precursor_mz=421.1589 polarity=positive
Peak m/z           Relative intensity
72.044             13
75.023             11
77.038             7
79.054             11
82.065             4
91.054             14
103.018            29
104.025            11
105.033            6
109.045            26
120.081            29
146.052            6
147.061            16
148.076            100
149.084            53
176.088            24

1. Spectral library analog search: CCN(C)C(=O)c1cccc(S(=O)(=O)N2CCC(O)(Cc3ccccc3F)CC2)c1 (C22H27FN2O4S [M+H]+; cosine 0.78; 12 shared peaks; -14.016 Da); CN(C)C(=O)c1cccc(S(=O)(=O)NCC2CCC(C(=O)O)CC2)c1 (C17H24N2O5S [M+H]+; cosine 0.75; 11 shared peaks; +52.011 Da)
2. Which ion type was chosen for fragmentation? [M+H]+
3. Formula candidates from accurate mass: C21H25FN2O4S (-0.7 ppm), C29H21FO2 (-2.2 ppm), C25H25O4P (+6.1 ppm); 191 CHNOPSFCl formulas within 10 ppm
4. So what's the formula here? C21H25FN2O4S
5. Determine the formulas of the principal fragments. 176.088 C11H11FN+, 149.084 C9H11NO+, 148.076 C9H10NO+, 147.061 C10H8F+, 109.045 C7H6F+, 103.018 C7H3O+, 91.054 C7H7+, 72.044 C3H6NO+
6. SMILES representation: CN(C)C(=O)c1cccc(S(=O)(=O)N2CCC(O)(Cc3cccc(F)c3)CC2)c1
7. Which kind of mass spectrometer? Bruker timsTOF Pro 2
8. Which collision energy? 60 eV
9. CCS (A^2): 192.9
